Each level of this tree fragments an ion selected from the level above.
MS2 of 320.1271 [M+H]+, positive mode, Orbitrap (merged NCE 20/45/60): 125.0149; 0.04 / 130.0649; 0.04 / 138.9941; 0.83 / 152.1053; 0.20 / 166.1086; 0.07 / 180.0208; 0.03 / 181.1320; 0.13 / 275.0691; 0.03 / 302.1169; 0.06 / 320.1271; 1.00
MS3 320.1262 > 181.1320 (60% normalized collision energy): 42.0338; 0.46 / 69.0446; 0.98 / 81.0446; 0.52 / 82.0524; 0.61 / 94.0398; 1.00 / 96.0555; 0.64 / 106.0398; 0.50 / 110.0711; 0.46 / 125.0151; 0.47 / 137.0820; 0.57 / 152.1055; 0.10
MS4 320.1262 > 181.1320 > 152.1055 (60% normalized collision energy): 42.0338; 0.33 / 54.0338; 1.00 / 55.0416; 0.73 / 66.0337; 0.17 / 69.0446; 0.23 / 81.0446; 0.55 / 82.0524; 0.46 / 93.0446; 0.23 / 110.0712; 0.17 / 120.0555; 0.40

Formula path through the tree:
C15H19ClN5O+ -(C7H4ClO)-> C8H15N5+ -(CH3N)-> C7H12N4+
FORMULA: C15H18ClN5O
SMILES: CN(C)c1ncc(NC(=O)c2ccccc2Cl)c(N(C)C)n1
